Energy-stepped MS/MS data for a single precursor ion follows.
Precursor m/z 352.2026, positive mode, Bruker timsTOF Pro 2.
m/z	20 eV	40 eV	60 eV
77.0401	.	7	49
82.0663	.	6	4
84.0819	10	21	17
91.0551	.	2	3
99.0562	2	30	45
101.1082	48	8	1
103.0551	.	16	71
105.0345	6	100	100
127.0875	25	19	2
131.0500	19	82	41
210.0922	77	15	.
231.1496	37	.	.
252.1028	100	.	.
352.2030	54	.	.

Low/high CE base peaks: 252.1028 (C16H14NO2+) / 105.0345 (C7H5O+).
Q: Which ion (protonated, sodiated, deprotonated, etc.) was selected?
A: [M+H]+
Q: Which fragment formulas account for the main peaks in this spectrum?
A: 252.1028 C16H14NO2+, 231.1496 C14H19N2O+, 210.0922 C14H12NO+, 131.0500 C9H7O+, 127.0875 C6H11N2O+, 105.0345 C7H5O+, 103.0551 C8H7+, 101.1082 C5H13N2+
Q: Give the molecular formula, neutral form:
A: C21H25N3O2
Q: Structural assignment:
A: NC1CCN(C(=O)CC(NC(=O)c2ccccc2)c2ccccc2)CC1
Q: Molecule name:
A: N-[3-(4-aminopiperidin-1-yl)-3-oxo-1-phenylpropyl]benzamide
